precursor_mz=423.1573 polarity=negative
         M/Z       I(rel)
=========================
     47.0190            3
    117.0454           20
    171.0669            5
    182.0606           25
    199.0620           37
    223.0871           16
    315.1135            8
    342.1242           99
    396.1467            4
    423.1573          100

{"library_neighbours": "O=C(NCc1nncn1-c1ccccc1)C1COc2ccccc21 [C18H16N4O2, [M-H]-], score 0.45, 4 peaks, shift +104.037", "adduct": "[M-H]-", "neutral_mass": "424.1648", "candidate_formulas": "C24H20N6O2 (-0.5 ppm), C18H30FO8P (-3.9 ppm), C11H24F4N8O3S (+4.1 ppm), C15H28N4O8S (+4.2 ppm), C16H33Cl2F2N2O2P (+5.0 ppm); 93 CHNOPSFCl formulas within 5 ppm", "formula": "C24H20N6O2", "fragments": "223.0871 C14H11N2O-, 199.0620 C10H7N4O-, 117.0454 C7H5N2-", "smiles": "Cc1ccc(-c2cc(C(=O)NCc3nncn3-c3ccccc3)c3c(C)noc3n2)cc1", "instrument": "Orbitrap ID-X", "collision_energy": "NCE 20"}
